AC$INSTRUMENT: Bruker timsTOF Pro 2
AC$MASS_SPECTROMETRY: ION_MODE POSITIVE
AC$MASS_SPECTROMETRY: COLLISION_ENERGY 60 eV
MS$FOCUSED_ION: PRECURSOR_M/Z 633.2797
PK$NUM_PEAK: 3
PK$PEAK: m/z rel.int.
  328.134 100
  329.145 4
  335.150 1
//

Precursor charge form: [2M+Na]+
Composition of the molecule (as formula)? C17H23NO2S
Elemental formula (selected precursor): C34H46N2NaO4S2+
